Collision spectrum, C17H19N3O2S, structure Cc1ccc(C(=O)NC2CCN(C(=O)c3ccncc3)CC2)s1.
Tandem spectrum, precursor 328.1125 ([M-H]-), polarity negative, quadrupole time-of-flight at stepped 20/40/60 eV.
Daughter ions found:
TALL (>30%): [97.012 [C5H5S-], 328.113 [C17H18N3O2S-]]
MEDIUM (5-30%): [174.068 [C9H8N3O-], 230.094 [C12H12N3O2-]]
CCS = 186.1
